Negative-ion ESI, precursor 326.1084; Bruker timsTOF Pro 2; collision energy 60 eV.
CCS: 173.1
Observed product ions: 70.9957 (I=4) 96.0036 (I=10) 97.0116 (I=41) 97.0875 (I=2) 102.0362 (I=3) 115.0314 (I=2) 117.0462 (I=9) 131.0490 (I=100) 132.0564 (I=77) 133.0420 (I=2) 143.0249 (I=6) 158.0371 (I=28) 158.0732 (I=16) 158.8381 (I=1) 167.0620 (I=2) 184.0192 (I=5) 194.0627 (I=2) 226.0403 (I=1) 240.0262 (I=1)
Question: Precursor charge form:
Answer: [M-H]-
Question: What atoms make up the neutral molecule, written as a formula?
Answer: C16H17N5OS
Question: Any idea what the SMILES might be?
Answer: Cc1ccsc1C(=O)Nc1ccccc1-c1nnnn1C(C)C
